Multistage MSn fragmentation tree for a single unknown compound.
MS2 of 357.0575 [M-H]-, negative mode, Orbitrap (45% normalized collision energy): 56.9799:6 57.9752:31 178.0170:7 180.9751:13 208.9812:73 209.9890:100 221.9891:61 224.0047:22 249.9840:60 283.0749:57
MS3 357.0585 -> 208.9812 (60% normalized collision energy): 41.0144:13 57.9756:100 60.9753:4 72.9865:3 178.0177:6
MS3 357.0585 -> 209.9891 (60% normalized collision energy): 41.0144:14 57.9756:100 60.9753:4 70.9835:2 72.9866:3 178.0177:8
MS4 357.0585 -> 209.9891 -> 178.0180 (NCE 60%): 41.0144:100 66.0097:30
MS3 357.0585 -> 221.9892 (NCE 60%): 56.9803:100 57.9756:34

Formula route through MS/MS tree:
C17H14ClN4OS- -(C9H9NO)-> C8H5ClN3S- -(S)-> C8H5ClN3-
C17H14ClN4OS- -(C8H9NO)-> C9H5ClN3S-
{"formula": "C17H15ClN4OS", "smiles": "n1[nH]c(-c2ccc(Cl)cc2)nc1SCC(=O)Nc1ccccc1C", "name": "2-{[3-(4-chlorophenyl)-1H-1,2,4-triazol-5-yl]sulfanyl}-N-(2-methylphenyl)acetamide"}
